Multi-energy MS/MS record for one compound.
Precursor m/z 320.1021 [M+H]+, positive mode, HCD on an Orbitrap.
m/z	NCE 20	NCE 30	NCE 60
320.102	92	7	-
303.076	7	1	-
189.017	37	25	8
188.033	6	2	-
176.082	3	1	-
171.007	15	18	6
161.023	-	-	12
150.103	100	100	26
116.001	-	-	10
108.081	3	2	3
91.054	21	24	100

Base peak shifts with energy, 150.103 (C8H12N3+) first, then 91.054 (C7H7+) at the top of the ramp.
Identify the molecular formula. C13H14ClN7O. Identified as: Benzamil. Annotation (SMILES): NC(=NCc1ccccc1)NC(=O)c1nc(Cl)c(N)nc1N.
